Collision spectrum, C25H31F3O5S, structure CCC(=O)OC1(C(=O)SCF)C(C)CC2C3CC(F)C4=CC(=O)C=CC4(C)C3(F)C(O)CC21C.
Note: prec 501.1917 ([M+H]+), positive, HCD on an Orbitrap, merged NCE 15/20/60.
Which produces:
91.0540	24.2 (C7H7+)
107.0854	36.0 (C8H11+)
109.1010	34.7 (C8H13+)
121.0647	92.7 (C8H9O+)
159.0808	22.2 (C11H11O+)
171.0805	46.7
179.0868	31.6 (C11H12FO+)
185.0601	20.5 (C12H9O2+)
205.0666	62.8
260.1212	36.4 (C16H17FO2+)
265.1594	38.8 (C16H22FO2+)
275.1441	23.9 (C17H20FO2+)
293.1545	100.0
313.1610	67.7 (C17H23F2O3+)
